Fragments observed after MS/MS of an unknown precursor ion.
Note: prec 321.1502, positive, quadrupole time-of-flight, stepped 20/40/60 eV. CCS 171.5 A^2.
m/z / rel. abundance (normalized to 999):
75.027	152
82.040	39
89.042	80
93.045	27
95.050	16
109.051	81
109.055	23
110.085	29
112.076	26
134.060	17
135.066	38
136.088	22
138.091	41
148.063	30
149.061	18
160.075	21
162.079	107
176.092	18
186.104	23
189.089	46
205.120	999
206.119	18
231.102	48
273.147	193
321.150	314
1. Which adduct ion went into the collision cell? [M+H]+
2. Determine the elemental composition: C14H20N6OS
3. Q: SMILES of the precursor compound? CSC(C)CC(=O)N1CCN(c2cncc3ncnn23)CC1
4. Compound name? 3-(methylsulfanyl)-1-(4-{[1,2,4]triazolo[1,5-a]pyrazin-5-yl}piperazin-1-yl)butan-1-one
